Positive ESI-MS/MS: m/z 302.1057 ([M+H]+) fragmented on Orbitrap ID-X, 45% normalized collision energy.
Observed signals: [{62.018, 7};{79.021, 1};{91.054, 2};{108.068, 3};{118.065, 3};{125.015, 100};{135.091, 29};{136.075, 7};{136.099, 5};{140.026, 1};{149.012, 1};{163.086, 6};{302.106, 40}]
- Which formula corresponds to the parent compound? C16H16ClN3O
- Precursor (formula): C16H17ClN3O+
- Canonical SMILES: O=C(NCc1ccccc1Cl)c1cc2c(nn1)CCCC2
